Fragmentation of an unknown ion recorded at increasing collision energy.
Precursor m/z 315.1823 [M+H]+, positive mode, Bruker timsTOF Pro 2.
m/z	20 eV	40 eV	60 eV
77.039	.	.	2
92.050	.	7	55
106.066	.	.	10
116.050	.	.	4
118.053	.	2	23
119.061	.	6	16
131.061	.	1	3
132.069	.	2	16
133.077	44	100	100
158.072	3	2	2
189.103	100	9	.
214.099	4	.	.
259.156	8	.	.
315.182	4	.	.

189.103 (C11H13N2O+) is most intense at low collision energy but is overtaken by 133.077 (C8H9N2+) at high collision energy.
{"fragments": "189.103 C11H13N2O+; 133.077 C8H9N2+; 132.069 C8H8N2+; 119.061 C7H7N2+; 118.053 C7H6N2+; 92.050 C6H6N+", "formula": "C17H22N4O2", "smiles": "CC1CN(Cc2noc(C(C)(C)C)n2)c2ccccc2NC1=O"}
